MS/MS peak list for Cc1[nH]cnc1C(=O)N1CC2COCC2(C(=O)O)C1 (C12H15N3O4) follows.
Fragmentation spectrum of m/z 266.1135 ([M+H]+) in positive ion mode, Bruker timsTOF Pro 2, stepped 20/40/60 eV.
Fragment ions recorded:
| Mass | abundance | label |
| :-: | :-: | :-: |
| 68.0134 | 2 | C3H2NO+ |
| 81.0445 | 6 | C4H5N2+ |
| 109.0401 | 100 | C5H5N2O+ |
| 112.0761 | 3 | C6H10NO+ |
| 127.0506 | 3 |  |
| 140.0711 | 9 | C7H10NO2+ |
| 158.0817 | 26 | C7H12NO3+ |
| 248.1041 | 6 | C12H14N3O3+ |
| 266.1141 | 31 | C12H16N3O4+ |
Ion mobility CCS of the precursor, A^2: 158.1
